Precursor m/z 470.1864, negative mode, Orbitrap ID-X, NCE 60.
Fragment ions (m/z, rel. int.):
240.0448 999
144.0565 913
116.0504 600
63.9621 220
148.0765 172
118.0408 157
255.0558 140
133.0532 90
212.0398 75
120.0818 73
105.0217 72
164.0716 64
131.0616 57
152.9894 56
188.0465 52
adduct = [M-H]-
formula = C23H29N5O4S
groups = amide; methoxy; sulfonamide; benzene ring; piperidine
smiles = CCc1ccccc1NC(=O)C1CCCCN1S(=O)(=O)c1ccc2c(c1)nnn2CCOC
